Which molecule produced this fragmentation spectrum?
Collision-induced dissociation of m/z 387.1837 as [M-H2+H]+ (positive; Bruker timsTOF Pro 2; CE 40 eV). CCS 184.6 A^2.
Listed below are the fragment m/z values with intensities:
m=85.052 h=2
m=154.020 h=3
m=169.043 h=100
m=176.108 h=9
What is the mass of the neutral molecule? 388.1933
Formula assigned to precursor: C20H27N4O2S+
Determine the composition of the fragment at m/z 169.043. C7H9N2OS+
Candidate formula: C20H28N4O2S
Equivalents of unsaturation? 9
Q: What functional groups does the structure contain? alcohol, tertiary amine, urea, benzene ring, pyrrolidine, thiazole
Translate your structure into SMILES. CC(C)c1cnc(NC(=O)N(C)CC2(O)CCN(Cc3ccccc3)C2)s1
